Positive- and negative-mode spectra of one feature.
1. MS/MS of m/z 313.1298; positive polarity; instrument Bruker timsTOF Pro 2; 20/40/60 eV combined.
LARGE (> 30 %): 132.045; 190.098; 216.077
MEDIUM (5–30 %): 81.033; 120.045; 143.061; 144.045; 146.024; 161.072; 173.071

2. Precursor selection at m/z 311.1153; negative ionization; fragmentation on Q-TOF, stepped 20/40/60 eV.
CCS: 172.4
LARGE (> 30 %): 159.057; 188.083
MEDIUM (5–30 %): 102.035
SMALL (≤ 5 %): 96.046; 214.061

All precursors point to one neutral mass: 312.1225 from 313.1298 as [M+H]+; 312.1226 from 311.1153 as [M-H]-.
Question: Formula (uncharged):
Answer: C16H16N4O3
Question: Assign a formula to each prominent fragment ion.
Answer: from the [M+H]+ precursor, 216.077 C11H10N3O2+; 190.098 C10H12N3O+; 173.071 C10H9N2O+; 161.072 C9H9N2O+; 144.045 C9H6NO+
Question: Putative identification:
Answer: 3-[(furan-2-yl)methyl]-1-[(3-methyl-4-oxo-3,4-dihydroquinazolin-2-yl)methyl]urea
Question: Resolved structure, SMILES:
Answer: Cn1c(CNC(=O)NCc2ccco2)nc2ccccc2c1=O
